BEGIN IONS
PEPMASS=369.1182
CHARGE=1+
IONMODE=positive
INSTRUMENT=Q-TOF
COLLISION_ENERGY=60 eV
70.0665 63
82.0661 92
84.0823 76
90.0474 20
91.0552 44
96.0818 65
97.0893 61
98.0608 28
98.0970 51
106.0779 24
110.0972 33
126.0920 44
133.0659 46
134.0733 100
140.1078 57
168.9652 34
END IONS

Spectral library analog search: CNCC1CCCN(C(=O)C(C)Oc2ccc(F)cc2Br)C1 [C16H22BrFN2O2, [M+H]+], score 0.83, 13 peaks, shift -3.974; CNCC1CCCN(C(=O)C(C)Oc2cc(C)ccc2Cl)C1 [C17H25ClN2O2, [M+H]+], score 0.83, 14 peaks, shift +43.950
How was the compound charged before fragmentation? [M+H]+
Neutral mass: 368.1099
Based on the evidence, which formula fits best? C17H25BrN2O2
Assign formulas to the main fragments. 134.0733 C9H10O+, 84.0823 C5H10N+, 82.0661 C5H8N+
Functional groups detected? amide; secondary amine; benzene ring; piperidine; aryl bromide
SMILES: CNCC1CCCN(C(=O)C(C)Oc2ccc(C)cc2Br)C1
